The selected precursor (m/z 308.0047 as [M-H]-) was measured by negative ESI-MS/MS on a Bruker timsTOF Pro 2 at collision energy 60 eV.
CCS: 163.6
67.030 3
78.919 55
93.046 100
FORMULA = C12H12BrN3O2
SMILES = Cc1cc(Br)oc1C(=O)NCCc1ccnnc1
